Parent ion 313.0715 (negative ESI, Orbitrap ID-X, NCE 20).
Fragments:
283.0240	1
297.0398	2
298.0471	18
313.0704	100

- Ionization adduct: [M-H]-
- Best-fit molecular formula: C17H14O6
- Formula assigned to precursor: C17H13O6-
- Fragment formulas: 298.0471 C16H10O6-
- What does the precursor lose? CH3 (a methyl radical) to 298.0471
- SMILES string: COc1ccc(-c2cc(=O)c3c(O)cc(O)cc3o2)cc1OC
- Name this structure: 4'-METHYLCHRYSOERIOL
- Most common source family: Asteraceae
